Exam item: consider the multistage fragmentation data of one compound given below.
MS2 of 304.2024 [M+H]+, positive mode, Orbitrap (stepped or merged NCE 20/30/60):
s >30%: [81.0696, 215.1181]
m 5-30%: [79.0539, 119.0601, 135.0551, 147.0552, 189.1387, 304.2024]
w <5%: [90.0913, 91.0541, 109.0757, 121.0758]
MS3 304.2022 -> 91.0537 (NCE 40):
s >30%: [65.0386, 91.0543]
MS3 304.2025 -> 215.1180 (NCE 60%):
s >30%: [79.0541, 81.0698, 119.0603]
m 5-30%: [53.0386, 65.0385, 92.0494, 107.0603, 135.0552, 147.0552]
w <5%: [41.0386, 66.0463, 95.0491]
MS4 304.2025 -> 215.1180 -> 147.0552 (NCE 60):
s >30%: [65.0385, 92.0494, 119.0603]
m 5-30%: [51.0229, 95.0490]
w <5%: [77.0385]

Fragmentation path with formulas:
C17H26N3O2+ -(C4H11NO)-> C13H15N2O+ -(C5H8)-> C8H7N2O+
Formula: C17H25N3O2
Smiles: C1CC2CC1N(c1ccccc1NC(=O)NCCC(C)O)C2
